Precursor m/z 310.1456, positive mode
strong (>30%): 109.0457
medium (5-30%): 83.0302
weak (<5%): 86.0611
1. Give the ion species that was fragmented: [M+H]+
2. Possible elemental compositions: C9H17F6N5 (-1.6 ppm), C16H20FNO4 (+2.2 ppm), C14H22F3NOS (+2.9 ppm), C11H20F5NO3 (+6.4 ppm); 29 CHNOPSFCl formulas within 10 ppm
3. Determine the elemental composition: C16H20FNO4
4. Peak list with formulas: 109.0457 C7H6F+
5. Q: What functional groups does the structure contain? carboxylic acid, amide, benzene ring, morpholine, aryl fluoride
6. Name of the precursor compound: 2-{4-[3-(2-fluorophenyl)-2-methylpropanoyl]morpholin-2-yl}acetic acid
7. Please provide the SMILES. C(c1ccccc1F)C(C)C(=O)N1CCOC(CC(=O)O)C1
8. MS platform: Bruker timsTOF Pro 2
9. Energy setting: 60 eV
10. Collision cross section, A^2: 165.3
